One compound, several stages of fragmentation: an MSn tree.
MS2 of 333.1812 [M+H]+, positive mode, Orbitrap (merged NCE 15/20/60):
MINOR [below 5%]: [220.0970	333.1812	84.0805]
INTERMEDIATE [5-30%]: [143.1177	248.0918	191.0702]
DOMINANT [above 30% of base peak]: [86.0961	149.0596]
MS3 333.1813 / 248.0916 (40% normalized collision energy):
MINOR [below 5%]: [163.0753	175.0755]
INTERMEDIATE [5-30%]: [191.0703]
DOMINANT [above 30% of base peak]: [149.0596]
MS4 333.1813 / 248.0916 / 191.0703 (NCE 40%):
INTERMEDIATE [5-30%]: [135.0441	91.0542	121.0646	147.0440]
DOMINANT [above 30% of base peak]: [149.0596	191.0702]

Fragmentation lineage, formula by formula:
C18H25N2O4+, minus C5H11N gives C13H14NO4+, minus C2H3NO gives C11H11O3+
Q: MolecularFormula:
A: C18H24N2O4
Q: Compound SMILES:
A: c12ccc(CCC(=O)NCC(=O)N3CCCCC3)cc1OCCO2
